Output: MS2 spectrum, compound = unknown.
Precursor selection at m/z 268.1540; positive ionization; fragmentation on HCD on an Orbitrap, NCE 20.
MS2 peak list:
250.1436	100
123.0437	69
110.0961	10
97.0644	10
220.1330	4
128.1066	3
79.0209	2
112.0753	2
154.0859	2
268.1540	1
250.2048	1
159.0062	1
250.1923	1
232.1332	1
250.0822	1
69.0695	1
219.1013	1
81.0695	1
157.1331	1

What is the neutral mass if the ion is [M+H]+? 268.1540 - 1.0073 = 267.1467 Da.
Formula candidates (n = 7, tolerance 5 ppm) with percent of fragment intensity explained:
C12H23F2NOS -0.4 ppm, 14%
C14H21NO4 -1.3 ppm, 97%
C8H22N5O3P +2.6 ppm, 13%
C7H21N7O2S -3.8 ppm, 64%
C7H18FN7O3 +4.5 ppm, 13%
The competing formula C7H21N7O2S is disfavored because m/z 154.0859, explained by C14H21NO4 as C8H12NO2+, is not a subformula ion of it.
Best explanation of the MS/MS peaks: C14H21NO4 (-1.3 ppm, RDBE 5).
Fragment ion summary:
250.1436 C14H20NO3+, loss of water (H2O)
220.1330 C13H18NO2+, loss of CH4O2
128.1066 C7H14NO+, loss of C7H8O3
123.0437 C7H7O2+, loss of C7H15NO2
110.0961 C7H12N+, loss of C7H10O4
97.0644 C6H9O+, loss of C8H13NO3
The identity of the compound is CCc1occc1C(=O)N(C)CC1(O)CCOCC1, formula C14H21NO4.
